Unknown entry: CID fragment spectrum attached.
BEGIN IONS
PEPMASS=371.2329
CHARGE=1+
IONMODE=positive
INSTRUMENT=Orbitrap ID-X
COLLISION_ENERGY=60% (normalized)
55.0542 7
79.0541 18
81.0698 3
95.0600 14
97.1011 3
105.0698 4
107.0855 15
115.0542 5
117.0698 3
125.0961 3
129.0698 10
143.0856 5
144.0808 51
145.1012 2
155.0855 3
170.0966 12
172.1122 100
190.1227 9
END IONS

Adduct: [M+H]+
Formula: C22H30N2O3
Groups: amide, benzene ring, piperidine
Smiles: O=C(CCC1CCCC1)NCC(=O)N1CCCC2(C1)OCc1ccccc12
